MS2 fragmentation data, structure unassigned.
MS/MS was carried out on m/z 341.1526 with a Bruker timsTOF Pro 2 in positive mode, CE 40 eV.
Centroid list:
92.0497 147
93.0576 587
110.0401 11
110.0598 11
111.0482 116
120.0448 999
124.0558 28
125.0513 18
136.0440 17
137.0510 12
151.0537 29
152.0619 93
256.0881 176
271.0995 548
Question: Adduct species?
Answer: [M+H]+
Question: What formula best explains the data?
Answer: C17H17FN6O
Question: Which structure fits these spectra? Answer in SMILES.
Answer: CC(C)n1nnnc1-c1ccc(NC(=O)Cc2cccnc2)cc1F
